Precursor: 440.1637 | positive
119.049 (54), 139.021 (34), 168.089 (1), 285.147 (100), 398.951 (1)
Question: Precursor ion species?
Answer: [M+H]+
Question: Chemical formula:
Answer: C23H25N3O4S
Question: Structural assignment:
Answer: N1(C(C)=O)CCN(c2oc(-c3ccccc3C)nc2S(=O)(=O)c2ccc(C)cc2)CC1
Question: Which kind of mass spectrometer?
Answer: Orbitrap ID-X
Question: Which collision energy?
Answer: NCE 20
